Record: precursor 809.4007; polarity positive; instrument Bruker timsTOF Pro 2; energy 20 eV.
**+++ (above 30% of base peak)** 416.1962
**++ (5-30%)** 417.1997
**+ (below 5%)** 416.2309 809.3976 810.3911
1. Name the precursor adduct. [2M+Na]+
2. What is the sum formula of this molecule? C23H27N3O3
3. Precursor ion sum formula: C46H54N6NaO6+
